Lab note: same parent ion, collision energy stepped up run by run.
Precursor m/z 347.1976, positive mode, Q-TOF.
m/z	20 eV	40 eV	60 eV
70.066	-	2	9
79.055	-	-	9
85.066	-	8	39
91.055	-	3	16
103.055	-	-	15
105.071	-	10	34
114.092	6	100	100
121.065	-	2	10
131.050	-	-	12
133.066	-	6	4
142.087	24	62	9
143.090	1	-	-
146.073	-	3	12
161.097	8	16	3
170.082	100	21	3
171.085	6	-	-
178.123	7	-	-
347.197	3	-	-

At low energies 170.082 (C8H12NO3+) dominates the spectrum; 114.092 (C6H12NO+) does so at high energies.
ADDUCT	[M+H]+
FRAGMENTS	170.082 C8H12NO3+; 161.097 C11H13O+; 146.073 C10H10O+; 142.087 C7H12NO2+; 131.050 C9H7O+; 121.065 C8H9O+; 114.092 C6H12NO+; 105.071 C8H9+
FORMULA	C19H26N2O4
SMILES	COc1ccccc1C1(CNC(=O)CN2CCCCC(O)C2=O)CC1
